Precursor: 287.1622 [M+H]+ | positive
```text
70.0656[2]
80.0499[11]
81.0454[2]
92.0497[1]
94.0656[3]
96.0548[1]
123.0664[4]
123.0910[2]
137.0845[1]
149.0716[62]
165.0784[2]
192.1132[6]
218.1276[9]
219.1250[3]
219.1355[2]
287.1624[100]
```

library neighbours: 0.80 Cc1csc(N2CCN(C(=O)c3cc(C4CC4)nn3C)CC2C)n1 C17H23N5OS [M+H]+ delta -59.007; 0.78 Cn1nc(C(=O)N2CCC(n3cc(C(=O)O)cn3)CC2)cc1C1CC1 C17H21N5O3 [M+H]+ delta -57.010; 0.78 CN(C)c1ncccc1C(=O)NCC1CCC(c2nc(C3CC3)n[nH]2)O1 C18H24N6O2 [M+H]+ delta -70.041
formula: C14H18N6O
precursor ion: C14H19N6O+
rdbe: 9
smiles: CC1c2nncn2CCN1C(=O)c1cc(C2CC2)nn1C
instrument: Bruker timsTOF Pro 2
collision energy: 20/40/60 eV combined
ccs: 174.7
